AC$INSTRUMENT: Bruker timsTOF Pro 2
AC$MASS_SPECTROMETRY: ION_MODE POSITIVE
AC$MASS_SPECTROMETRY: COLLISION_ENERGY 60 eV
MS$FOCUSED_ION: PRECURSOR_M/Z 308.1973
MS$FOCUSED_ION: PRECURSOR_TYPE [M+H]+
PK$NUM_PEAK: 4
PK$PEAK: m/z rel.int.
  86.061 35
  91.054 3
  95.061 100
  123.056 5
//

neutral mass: 307.1896
formula: C16H25N3O3
fragments: 123.056 C6H7N2O+, 95.061 C5H7N2+, 91.054 C7H7+, 86.061 C4H8NO+
groups: amide, methoxy, morpholine, pyrazole
smiles: COC1CCCC1C1COCCN1C(=O)Cc1cnn(C)c1
